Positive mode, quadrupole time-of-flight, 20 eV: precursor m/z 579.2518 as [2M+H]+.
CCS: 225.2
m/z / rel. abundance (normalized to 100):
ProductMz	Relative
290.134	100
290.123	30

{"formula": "C15H16FN3O2"}
